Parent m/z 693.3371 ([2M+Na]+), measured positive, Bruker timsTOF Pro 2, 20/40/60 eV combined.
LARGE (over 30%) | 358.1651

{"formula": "C19H21N5O", "groups": "amide, benzene ring, indole, piperidine", "smiles": "Cc1[nH]c2ccccc2c1C(=O)N1CCC(Nc2cccnn2)CC1", "name": "N-[1-(2-methyl-1H-indole-3-carbonyl)piperidin-4-yl]pyridazin-3-amine"}
